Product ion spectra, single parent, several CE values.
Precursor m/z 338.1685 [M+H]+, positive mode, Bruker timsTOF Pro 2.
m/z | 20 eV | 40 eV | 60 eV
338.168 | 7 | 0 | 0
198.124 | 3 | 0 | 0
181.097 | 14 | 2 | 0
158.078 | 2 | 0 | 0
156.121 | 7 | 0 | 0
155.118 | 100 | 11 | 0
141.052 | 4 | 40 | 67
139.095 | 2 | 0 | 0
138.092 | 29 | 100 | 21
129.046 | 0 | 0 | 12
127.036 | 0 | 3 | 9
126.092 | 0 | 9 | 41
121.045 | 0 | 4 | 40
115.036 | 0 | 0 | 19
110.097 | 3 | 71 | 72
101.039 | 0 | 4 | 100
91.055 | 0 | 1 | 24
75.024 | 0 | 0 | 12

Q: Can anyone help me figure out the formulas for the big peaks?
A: 181.097 C9H13N2O2+; 155.118 C8H15N2O+; 141.052 C8H7F2+; 138.092 C8H12NO+; 126.092 C7H12NO+; 115.036 C6H5F2+; 110.097 C7H12N+
Q: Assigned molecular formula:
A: C17H21F2N3O2
Q: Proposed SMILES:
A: CC(NC(=O)NCc1nc(C(C)(C)C)co1)c1cccc(F)c1F
